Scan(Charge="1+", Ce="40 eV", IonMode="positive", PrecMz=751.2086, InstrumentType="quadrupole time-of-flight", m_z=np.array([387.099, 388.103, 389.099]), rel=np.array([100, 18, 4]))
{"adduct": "[2M+Na]+", "neutral_mass": "364.1093", "formula": "C17H20N2O5S"}
